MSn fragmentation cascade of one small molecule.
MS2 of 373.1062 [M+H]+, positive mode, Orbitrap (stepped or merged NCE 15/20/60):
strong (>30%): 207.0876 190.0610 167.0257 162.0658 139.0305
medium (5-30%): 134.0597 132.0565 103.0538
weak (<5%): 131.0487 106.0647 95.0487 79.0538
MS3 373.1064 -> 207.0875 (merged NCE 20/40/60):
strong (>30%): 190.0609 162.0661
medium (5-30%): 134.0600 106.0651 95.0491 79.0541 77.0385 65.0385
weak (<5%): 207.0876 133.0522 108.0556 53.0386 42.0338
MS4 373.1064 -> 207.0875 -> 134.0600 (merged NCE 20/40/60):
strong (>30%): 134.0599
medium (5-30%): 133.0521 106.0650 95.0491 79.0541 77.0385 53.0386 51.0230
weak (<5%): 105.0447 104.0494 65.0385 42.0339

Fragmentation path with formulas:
C18H18ClN4O3+ -(C9H7ClO)-> C9H11N4O2+ -(CH3N3O)-> C8H8NO+
Suggest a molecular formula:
C18H17ClN4O3
Propose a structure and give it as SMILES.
Cc1nc2cc[nH]n2c(=O)c1CC(=O)NC1CCOc2c(Cl)cccc21
